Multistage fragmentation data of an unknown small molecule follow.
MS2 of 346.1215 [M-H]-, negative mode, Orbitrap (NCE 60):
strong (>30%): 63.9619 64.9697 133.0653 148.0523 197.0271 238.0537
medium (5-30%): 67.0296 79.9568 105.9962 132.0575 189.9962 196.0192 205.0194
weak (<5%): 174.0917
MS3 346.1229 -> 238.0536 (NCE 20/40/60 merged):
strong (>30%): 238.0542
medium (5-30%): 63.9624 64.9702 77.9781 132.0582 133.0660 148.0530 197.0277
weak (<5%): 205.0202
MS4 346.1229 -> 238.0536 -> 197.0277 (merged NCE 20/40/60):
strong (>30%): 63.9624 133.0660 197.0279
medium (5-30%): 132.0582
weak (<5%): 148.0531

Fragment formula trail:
C17H20N3O3S- -(C6H8N2)-> C11H12NO3S- -(C2H3N)-> C9H9O3S-
Q: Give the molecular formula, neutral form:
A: C17H21N3O3S
Q: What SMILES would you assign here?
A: CC1Cc2cc(S(=O)(=O)NC3CC(Cn4cccn4)C3)ccc2O1
